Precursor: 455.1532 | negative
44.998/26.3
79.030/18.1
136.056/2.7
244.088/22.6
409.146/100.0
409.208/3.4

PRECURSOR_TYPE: [M+HCOO]-
Formula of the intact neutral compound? C22H20F2N4O2
Assign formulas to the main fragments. 409.146 C22H19F2N4O2-; 79.030 C4H3N2-
Which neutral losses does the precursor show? CH2O2 (formic acid from the adduct) to 409.146
Suggested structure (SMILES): c1(C(=O)NCc2ccc(F)c(C)c2)cc(C(=O)NCc2ccc(F)c(C)c2)ncn1
Which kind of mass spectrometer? Orbitrap ID-X, MSn scans merged into one pseudo-MS2
Which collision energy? stepped or merged NCE 15/20/40/60
